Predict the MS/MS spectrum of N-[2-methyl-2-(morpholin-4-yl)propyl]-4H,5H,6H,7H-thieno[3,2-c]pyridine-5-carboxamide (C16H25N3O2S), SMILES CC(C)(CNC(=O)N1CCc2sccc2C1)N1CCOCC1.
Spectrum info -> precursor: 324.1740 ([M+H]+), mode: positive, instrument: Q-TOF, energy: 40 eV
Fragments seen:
166.0328 100 C8H8NOS+
111.0266 24 C6H7S+
148.0220 22 C8H6NS+
123.0267 18 C7H7S+
237.1061 10 C12H17N2OS+
140.0534 10 C7H10NS+
88.0758 9 C4H10NO+
168.0289 5
151.0091 4 C7H5NOS+
185.1286 3 C9H17N2O2+
138.0377 3 C7H8NS+
139.0216 3
Collision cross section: 178.1
